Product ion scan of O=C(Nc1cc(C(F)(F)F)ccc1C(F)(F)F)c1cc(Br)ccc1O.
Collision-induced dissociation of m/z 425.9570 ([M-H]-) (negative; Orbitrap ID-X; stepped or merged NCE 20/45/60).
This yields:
425.9551, 100 (C15H7BrF6NO2-) / 228.0247, 92 (C8H4F6N-) / 188.0123, 11 (C8H2F4N-) / 78.9185, 7 (Br-) /
170.9448, 5 (C6H4BrO-) / 195.9398, 3 (C7H3BrNO-)
